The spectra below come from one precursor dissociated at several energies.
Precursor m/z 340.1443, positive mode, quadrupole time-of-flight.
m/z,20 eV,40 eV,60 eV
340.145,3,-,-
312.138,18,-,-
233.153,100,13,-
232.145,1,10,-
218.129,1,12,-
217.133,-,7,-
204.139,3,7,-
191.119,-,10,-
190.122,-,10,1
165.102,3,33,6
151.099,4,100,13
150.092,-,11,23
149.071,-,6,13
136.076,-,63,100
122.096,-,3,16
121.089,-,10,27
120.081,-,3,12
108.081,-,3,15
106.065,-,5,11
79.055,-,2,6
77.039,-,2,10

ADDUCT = [M+H]+
FRAGMENTS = 150.092 C9H12NO+; 136.076 C8H10NO+; 122.096 C8H12N+; 121.089 C8H11N+; 120.081 C8H10N+; 108.081 C7H10N+; 106.065 C7H8N+
FORMULA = C14H21N5O3S
SMILES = COc1c(C)cnc(Cn2nnc(C(C)(C)S(C)(=O)=O)n2)c1C
